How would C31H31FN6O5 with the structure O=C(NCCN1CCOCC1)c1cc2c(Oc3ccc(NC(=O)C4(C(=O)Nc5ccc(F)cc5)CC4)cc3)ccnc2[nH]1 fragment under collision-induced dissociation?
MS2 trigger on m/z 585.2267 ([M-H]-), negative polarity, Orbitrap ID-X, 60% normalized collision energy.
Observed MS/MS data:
# Abundant, >30%
110.0409 [C6H5FN-], 132.0327, 134.0245 [C7H4NO2-], 224.0822 [C13H10N3O-], 250.0613 [C14H8N3O2-], 292.1083 [C17H14N3O2-]
# Less abundant, 5-30%
175.0635, 178.0668
